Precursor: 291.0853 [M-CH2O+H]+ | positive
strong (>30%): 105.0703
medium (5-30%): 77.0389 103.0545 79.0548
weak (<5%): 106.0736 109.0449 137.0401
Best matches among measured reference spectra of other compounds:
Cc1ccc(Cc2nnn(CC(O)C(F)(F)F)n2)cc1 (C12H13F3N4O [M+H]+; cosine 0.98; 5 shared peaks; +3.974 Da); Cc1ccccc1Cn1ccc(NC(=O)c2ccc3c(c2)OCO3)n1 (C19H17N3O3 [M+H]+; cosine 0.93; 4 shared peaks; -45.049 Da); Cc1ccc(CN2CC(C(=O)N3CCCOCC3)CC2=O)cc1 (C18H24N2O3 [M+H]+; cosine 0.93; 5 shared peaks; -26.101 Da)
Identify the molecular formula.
C17H17FO3S
What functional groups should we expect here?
benzene ring; aryl fluoride
Structure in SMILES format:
c12c(cc(F)cc1CS(=O)Cc1ccc(C)cc1)COCO2
MS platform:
Bruker timsTOF Pro 2
Energy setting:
40 eV
